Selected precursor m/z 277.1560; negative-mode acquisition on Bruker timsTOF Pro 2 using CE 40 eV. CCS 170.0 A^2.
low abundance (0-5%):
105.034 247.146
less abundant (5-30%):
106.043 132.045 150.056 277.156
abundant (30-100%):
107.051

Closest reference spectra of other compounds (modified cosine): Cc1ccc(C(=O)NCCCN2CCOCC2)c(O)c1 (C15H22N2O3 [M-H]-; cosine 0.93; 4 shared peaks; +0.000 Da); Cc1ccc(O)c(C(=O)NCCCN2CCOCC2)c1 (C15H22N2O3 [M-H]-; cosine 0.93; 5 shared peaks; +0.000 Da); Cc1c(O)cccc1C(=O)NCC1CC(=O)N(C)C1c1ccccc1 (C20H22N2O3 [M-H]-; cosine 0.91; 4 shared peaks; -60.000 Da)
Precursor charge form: [M-H]-
Elemental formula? C15H22N2O3
What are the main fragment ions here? 150.056 C8H8NO2-, 132.045 C8H6NO-, 107.051 C7H7O-, 106.043 C7H6O-
Substructure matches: amide; phenol; tertiary amine; benzene ring; morpholine
Which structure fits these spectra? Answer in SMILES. Cc1cccc(C(=O)NCCCN2CCOCC2)c1O
